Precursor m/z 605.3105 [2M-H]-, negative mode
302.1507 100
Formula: C16H21N3O3. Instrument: Bruker timsTOF Pro 2. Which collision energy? 20 eV. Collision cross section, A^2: 245.1.
